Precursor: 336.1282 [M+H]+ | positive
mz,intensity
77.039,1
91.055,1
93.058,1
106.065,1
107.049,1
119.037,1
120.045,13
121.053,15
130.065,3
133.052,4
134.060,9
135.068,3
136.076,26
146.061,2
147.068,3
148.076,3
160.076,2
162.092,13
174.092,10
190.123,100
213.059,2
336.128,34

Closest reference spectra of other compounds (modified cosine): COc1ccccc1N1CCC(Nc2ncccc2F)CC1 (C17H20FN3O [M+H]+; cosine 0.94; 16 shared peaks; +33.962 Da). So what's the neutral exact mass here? 335.1201. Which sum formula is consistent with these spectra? C17H19ClFN3O. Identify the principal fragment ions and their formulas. 190.123 C12H16NO+, 174.092 C11H12NO+, 162.092 C10H12NO+, 148.076 C9H10NO+, 136.076 C8H10NO+, 134.060 C8H8NO+, 130.065 C9H8N+, 120.045 C7H6NO+. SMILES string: COc1ccccc1N1CCC(Nc2ncc(Cl)cc2F)CC1. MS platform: Bruker timsTOF Pro 2. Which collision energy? stepped 20/40/60 eV.
